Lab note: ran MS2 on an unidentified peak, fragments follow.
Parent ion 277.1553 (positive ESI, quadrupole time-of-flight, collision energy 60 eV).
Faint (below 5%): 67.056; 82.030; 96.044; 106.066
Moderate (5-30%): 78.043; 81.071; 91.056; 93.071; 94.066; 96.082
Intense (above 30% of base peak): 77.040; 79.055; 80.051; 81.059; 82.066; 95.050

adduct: [M+H]+
formula: C15H20N2O3
smiles: CC(C)(C)c1cc(CN2C(=O)CC3(CCC3)C2=O)no1
name: 6-[(5-tert-butyl-1,2-oxazol-3-yl)methyl]-6-azaspiro[3.4]octane-5,7-dione
